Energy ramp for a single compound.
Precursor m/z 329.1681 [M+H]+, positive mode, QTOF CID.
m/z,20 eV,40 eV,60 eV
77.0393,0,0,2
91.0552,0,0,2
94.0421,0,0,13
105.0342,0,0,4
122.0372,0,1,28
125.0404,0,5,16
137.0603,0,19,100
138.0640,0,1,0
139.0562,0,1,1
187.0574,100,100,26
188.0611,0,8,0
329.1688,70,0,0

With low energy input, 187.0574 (C9H9F2O2+) is the prominent product ion; with high energy input, 137.0603 (C8H9O2+) is.
1. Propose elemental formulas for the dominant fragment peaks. 187.0574 C9H9F2O2+; 137.0603 C8H9O2+
2. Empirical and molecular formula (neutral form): C16H22F2N2O3
3. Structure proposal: CNC(=O)C1CCCN(Cc2ccc(OC)c(OC(F)F)c2)C1
4. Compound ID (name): 1-{[3-(difluoromethoxy)-4-methoxyphenyl]methyl}-N-methylpiperidine-3-carboxamide
